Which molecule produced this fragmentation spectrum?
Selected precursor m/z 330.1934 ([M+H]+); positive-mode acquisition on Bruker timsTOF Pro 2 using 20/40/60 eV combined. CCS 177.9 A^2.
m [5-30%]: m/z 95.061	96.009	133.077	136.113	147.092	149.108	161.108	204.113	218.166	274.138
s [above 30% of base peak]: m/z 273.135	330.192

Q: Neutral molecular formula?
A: C17H23N5O2
Q: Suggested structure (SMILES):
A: Cn1nccc1C1C(CNC(=O)c2ccon2)CCCN1C1CC1
